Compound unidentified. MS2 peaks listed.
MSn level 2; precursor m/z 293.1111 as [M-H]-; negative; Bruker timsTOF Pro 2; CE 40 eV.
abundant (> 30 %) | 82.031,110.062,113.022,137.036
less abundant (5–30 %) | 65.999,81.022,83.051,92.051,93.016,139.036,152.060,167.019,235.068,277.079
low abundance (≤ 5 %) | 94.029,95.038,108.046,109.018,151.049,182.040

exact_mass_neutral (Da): 294.1180
Top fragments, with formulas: 137.036 C6H5N2O2-; 113.022 C6H3F2-; 110.062 C6H8NO-
Deduce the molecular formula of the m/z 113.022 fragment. C6H3F2-
MolecularFormula: C15H16F2N2O2
Sum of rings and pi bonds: 8
Groups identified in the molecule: amide, benzene ring, aryl fluoride
Proposed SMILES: CCc1noc(C)c1C(=O)NC(C)c1ccc(F)c(F)c1
